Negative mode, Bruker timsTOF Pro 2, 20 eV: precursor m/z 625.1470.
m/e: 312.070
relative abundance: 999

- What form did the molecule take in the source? [2M-H]-
- Exact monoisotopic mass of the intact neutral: 313.0773
- Based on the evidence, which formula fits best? C17H15NO3S
